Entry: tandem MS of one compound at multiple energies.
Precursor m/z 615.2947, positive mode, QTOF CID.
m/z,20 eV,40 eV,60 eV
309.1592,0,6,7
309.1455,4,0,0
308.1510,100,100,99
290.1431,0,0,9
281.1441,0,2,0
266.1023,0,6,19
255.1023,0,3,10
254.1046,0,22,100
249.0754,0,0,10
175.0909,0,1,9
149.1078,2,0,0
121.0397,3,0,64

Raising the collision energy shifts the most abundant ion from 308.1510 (C17H18N5O+) to 254.1046 (C13H12N5O+).
Adduct: [2M+H]+
Fragments: 308.1510 C17H18N5O+, 266.1023 C14H12N5O+, 254.1046 C13H12N5O+, 249.0754 C14H9N4O+, 121.0397 C6H5N2O+
Formula: C17H17N5O
Smiles: c1(NC(=O)c2ccc(NCC3CC3)nc2)ccc2nc[nH]c2c1
